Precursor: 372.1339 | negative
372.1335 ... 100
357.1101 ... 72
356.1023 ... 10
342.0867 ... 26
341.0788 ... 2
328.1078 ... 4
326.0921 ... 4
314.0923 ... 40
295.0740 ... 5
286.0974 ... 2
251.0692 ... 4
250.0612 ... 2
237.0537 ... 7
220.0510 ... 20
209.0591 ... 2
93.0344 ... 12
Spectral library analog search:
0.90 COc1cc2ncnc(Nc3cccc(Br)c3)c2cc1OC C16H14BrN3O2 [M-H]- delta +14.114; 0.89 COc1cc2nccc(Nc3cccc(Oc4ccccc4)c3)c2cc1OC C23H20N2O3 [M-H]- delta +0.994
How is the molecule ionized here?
[M-H]-
Which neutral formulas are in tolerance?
C13H27NO9S (+1.4 ppm), C12H25F2N5O2S2 (-1.6 ppm), C22H19N3O3 (-3.9 ppm); 45 CHNOPSFCl formulas within 5 ppm
Write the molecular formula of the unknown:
C22H19N3O3
Neutral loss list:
CH3 (a methyl radical) to 357.1101
What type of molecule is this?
Diphenylethers
Give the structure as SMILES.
O(c1ccccc1)c1ccc(Nc2ncnc3cc(OC)c(OC)cc23)cc1
Instrument:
Orbitrap ID-X
Energy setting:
merged NCE 20/30/60
